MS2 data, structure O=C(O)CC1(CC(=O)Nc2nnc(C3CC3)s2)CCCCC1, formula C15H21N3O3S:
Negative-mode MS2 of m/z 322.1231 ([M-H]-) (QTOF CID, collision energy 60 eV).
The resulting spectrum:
strong (>30%): 179.118 72.987 137.097 [C9H13O-]
medium (5-30%): 140.028 [C5H6N3S-] 109.066 [C7H9O-]
weak (<5%): 135.082 [C9H11O-] 163.088 115.027 133.063
